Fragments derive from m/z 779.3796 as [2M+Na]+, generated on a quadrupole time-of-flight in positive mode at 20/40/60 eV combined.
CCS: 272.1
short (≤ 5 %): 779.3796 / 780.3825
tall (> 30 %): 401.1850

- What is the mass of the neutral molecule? 378.1943
- Give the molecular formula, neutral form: C23H26N2O3
- The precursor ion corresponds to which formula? C46H52N4NaO6+
